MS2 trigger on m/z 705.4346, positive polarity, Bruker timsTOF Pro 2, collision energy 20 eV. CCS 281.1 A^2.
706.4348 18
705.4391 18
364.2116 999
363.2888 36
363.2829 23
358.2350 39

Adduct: [2M+Na]+
Formula: C19H27N5O
Precursor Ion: C38H54N10NaO2+
Fragments: 364.2116 C19H27N5NaO+
